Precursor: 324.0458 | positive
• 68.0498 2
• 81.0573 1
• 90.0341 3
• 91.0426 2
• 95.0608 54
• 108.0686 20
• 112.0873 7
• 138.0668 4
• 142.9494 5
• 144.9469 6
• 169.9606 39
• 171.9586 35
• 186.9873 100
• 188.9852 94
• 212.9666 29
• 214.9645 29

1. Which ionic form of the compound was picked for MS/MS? [M+H]+
2. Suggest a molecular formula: C12H14BrN5O
3. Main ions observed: 186.9873 C6H8BrN2+; 169.9606 C6H5BrN+; 95.0608 C5H7N2+
4. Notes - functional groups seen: urea, pyridine, pyrazole, aryl bromide
5. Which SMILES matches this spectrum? Cc1nc(NC(=O)NCCc2cn[nH]c2)ccc1Br
6. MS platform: Bruker timsTOF Pro 2
7. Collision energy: 40 eV
8. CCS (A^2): 163.6
